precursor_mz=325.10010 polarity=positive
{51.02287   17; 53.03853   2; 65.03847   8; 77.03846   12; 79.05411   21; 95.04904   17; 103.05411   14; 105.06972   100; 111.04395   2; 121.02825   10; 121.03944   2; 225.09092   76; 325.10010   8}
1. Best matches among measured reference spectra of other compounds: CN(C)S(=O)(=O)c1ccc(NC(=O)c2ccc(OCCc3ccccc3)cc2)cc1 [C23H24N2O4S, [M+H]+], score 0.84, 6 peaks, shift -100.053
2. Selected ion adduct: [M+H]+
3. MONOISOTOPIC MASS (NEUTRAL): 324.0932
4. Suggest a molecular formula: C18H16N2O2S
5. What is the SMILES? O=C(Nc1nccs1)c1ccc(OCCc2ccccc2)cc1
6. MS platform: Orbitrap ID-X, MSn scans merged into one pseudo-MS2
7. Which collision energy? NCE 20/30/40/60 merged
